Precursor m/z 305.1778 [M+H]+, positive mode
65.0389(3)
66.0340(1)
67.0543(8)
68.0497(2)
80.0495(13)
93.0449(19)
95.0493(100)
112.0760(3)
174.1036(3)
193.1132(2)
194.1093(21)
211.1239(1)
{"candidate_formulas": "C16H21FN4O (+1.9 ppm), C15H25FO5 (+6.3 ppm), C9H18F2N10 (+7.0 ppm); 17 CHNOPSFCl formulas within 10 ppm", "formula": "C16H21FN4O", "precursor_ion": "C16H22FN4O+", "rdbe": "8", "groups": "amide; tertiary amine; pyrrolidine; pyrimidine", "smiles": "O=C(NCC1CC(F)CN1Cc1cncnc1)C1=CCCC1", "instrument": "Bruker timsTOF Pro 2", "collision_energy": "40 eV", "ccs": "170.1"}
